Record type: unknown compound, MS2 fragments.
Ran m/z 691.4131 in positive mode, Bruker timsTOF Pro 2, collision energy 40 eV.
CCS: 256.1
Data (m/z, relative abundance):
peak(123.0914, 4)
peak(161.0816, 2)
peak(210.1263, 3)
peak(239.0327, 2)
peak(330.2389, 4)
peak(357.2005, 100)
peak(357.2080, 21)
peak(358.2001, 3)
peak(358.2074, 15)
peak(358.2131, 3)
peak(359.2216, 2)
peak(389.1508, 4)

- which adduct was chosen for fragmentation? [2M+Na]+
- Neutral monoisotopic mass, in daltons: 334.2117
- Annotate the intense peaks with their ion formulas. 123.0914 C7H11N2+
- Identify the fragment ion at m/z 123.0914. C7H11N2+
- Formula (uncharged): C16H26N6O2
- Unsaturation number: 7
- Functional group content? alcohol; tertiary amine; piperidine
- Elucidated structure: CCCn1c(C)nnc1CN1CCCC(O)(Cc2nc(C)no2)C1
- Putative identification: 3-[(3-methyl-1,2,4-oxadiazol-5-yl)methyl]-1-[(5-methyl-4-propyl-4H-1,2,4-triazol-3-yl)methyl]piperidin-3-ol
